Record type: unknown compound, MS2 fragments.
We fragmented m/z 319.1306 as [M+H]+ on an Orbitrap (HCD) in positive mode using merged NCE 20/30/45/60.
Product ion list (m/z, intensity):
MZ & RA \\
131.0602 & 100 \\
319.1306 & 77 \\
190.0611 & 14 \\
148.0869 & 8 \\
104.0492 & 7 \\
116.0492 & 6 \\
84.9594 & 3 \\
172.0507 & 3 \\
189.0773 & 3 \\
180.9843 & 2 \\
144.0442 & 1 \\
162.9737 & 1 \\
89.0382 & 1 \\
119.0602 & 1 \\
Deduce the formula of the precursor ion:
C17H15N6O+
Loss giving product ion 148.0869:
C9H5N3O
Write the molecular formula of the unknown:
C17H14N6O
Ring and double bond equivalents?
14
Tentative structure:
O=C(NCc1nc2ccccc2[nH]1)c1cc(-c2ccncc2)n[nH]1
